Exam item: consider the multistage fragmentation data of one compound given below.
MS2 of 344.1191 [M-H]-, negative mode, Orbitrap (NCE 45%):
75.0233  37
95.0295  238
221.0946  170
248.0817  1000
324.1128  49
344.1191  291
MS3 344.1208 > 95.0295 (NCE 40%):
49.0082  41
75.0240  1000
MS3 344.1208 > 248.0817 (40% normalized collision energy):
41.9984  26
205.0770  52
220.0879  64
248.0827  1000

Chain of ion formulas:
C21H15FN3O- -(C15H11N3O)-> C6H4F-
C21H15FN3O- -(C6H5F)-> C15H10N3O-
Which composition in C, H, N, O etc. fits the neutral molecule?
C21H16FN3O
Canonical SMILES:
Cc1cc(-c2nc3ccccc3[nH]2)ccc1NC(=O)c1ccccc1F
